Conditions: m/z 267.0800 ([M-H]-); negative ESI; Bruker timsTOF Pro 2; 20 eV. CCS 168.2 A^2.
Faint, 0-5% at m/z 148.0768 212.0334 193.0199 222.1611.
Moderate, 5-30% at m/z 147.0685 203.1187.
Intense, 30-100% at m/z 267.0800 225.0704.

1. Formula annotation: C12H16N2O3S
2. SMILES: C=CCNS(=O)(=O)c1ccc(C)c(NC(C)=O)c1
3. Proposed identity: N-{2-methyl-5-[(prop-2-en-1-yl)sulfamoyl]phenyl}acetamide
